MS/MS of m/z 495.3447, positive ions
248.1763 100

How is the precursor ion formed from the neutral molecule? [2M+H]+. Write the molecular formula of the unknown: C14H21N3O. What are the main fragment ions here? 248.1763 C14H22N3O+. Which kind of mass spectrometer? Bruker timsTOF Pro 2. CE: 20 eV. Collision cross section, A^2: 221.1.
